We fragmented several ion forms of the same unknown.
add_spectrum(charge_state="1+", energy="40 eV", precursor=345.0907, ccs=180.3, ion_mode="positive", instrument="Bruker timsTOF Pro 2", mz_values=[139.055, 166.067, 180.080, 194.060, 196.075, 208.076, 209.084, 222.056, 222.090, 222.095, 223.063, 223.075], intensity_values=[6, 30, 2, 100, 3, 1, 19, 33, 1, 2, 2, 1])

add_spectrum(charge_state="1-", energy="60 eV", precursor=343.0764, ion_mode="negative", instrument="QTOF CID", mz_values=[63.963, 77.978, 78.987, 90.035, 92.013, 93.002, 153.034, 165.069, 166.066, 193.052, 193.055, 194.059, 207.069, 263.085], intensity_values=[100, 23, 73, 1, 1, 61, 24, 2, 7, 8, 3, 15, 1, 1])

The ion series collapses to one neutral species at 344.0834 from 345.0907 as [M+H]+, 344.0837 from 343.0764 as [M-H]-.
- What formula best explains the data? C17H16N2O4S
- Top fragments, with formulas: from the [M+H]+ precursor, 222.056 C14H8NO2+; 194.060 C13H8NO+; 166.067 C12H8N+
- Propose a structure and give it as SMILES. CS(=O)(=O)CCNC(=O)c1ccc2noc(-c3ccccc3)c2c1
- Common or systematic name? N-(2-methanesulfonylethyl)-3-phenyl-2,1-benzoxazole-5-carboxamide
